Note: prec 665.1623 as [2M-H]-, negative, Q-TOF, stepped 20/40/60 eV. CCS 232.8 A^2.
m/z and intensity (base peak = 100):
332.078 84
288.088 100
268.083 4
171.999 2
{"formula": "C14H17F2NO4S"}
